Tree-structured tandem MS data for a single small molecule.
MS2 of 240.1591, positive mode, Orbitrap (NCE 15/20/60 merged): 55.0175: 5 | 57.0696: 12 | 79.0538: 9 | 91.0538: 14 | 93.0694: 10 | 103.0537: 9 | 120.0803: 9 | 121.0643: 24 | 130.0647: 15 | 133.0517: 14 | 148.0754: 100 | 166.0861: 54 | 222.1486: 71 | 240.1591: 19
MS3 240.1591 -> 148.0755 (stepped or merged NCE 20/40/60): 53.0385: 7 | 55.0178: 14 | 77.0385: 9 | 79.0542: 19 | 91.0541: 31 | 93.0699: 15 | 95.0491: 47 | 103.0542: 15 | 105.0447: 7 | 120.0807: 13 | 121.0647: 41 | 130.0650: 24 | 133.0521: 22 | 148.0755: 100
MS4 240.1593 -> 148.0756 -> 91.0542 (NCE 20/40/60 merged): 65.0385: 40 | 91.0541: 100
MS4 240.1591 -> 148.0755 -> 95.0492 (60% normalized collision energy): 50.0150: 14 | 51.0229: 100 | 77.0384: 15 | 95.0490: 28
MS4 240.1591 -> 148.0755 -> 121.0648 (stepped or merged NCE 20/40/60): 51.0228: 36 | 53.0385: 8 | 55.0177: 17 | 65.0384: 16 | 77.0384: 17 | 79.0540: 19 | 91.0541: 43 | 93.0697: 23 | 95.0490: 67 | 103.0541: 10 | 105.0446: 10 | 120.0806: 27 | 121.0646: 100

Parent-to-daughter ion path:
C13H22NO3+ -(C4H12O2)-> C9H10NO+ -(C2H3NO)-> C7H7+
C13H22NO3+ -(C4H12O2)-> C9H10NO+ -(C3H3N)-> C6H7O+
C13H22NO3+ -(C4H12O2)-> C9H10NO+ -(CHN)-> C8H9O+
{"adduct": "[M+H]+", "formula": "C13H21NO3", "class": "Benzyl alcohols", "name": "Salbutamol", "smiles": "CC(C)(C)NCC(O)c1ccc(O)c(CO)c1"}
